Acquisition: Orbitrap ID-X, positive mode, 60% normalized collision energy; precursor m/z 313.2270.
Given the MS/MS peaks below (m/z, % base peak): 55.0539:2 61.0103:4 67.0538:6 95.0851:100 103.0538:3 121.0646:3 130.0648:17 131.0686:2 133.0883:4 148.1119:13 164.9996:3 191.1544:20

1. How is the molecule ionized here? [M+H]+
2. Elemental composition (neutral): C20H28N2O
3. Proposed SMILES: Cc1cccc(N2CCN(C(=O)C3CC4CCC3C4)CC2)c1C
